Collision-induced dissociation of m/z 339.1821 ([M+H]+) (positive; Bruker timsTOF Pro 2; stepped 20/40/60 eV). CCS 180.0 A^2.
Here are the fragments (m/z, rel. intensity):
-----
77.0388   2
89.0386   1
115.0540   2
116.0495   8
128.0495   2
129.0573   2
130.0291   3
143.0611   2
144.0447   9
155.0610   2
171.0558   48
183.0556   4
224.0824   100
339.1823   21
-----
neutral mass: 338.1743
precursor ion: C19H23N4O2+
fragments: 224.0824 C13H10N3O+; 183.0556 C11H7N2O+; 171.0558 C10H7N2O+
formula: C19H22N4O2
rdbe: 11
groups: amide; nitrile; benzene ring; pyrazole
smiles: CN(CC1CCOC1)C(=O)c1cnn(CCC#N)c1-c1ccccc1
